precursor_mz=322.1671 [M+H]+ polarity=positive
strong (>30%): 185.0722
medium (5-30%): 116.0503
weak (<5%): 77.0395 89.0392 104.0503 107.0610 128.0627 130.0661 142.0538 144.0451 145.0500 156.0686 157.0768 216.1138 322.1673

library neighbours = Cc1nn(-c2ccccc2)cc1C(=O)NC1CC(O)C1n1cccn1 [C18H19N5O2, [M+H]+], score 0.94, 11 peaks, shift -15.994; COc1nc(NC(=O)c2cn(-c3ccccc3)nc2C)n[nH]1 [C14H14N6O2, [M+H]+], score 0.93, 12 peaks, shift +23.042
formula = C18H19N5O
smiles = Cc1nn(-c2ccccc2)cc1C(=O)N(C)CCc1cnccn1
instrument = Bruker timsTOF Pro 2
collision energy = 20/40/60 eV combined
ccs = 181.5
